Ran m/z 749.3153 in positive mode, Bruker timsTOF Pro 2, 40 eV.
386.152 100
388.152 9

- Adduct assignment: [2M+Na]+
- What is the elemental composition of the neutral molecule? C18H25N3O3S
